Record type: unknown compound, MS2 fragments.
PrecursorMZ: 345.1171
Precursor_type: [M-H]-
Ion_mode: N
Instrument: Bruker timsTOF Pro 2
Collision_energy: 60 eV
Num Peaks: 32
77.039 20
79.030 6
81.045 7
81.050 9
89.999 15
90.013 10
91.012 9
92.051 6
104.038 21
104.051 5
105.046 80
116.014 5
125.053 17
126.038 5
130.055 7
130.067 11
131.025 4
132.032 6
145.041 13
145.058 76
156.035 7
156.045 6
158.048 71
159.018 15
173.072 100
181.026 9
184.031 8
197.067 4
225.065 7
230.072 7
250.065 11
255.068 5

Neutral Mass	346.1241
Precursor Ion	C17H15F2N4O2-
Fragments	173.072 C10H9N2O-; 145.058 C6H7F2N2-; 105.046 C6H5N2-
Formula	C17H16F2N4O2
Rdbe	11
Groups	amide, benzene ring, pyrazole
Smiles	Cc1nn(CC(F)F)cc1C(=O)Nc1ccc2nc(C3CC3)oc2c1
